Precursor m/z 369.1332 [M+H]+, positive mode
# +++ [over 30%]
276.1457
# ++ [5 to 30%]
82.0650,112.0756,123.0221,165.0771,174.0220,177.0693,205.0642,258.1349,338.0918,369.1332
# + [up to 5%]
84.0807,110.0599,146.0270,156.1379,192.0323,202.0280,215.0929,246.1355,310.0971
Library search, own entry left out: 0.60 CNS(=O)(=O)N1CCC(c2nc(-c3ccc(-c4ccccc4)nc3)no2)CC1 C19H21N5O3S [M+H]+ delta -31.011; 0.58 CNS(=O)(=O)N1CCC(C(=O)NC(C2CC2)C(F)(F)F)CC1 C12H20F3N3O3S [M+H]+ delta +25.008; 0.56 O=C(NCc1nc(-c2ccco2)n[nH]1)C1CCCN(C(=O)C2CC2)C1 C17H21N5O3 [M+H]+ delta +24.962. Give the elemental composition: C14H20N6O4S. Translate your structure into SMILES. CCOc1cnc(-c2noc(C3CCN(S(=O)(=O)NC)CC3)n2)cn1. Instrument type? Orbitrap ID-X. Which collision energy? NCE 20%.
